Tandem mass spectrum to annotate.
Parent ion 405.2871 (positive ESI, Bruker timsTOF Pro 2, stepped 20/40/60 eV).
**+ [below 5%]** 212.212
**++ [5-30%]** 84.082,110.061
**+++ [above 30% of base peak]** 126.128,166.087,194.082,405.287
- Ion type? [M+H]+
- Precursor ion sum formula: C22H37N4O3+
- MolecularFormula: C22H36N4O3
- What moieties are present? amide; alcohol; tertiary amine; pyridine; piperidine; piperazine
- Putative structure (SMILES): Cc1ccn(CC(C)(O)C(=O)N2CCN(C3CCN(C(C)C)CC3)CC2)c(=O)c1
